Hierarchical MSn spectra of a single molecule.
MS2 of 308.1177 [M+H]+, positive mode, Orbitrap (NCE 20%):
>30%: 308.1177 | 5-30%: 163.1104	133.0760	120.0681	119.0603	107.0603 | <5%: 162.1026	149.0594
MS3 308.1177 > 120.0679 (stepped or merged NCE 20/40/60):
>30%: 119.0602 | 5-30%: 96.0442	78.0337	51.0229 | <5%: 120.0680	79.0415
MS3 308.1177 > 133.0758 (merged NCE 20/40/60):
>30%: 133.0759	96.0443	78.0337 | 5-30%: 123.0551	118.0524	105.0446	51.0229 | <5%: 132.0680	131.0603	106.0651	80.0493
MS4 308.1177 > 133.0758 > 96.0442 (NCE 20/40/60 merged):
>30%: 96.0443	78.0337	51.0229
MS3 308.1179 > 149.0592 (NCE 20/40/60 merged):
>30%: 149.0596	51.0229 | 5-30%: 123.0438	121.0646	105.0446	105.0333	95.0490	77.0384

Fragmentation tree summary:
C13H18N5O2S+ -(C6H10N3O2S)-> C7H8N2+
C13H18N5O2S+ -(C5H9N3O2S)-> C8H9N2+
formula	C13H17N5O2S
smiles	CN(C1CN(c2ccccn2)C1)S(=O)(=O)c1cnn(C)c1
